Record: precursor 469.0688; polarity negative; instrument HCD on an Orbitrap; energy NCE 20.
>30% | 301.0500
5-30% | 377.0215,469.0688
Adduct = [M+Cl]-
Formula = C17H18N6O6S
Name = NBTGR
Smiles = C1(O)C(O)C(CO)OC1n1cnc2c(SCc3ccc([N+](=O)[O-])cc3)nc(N)nc21
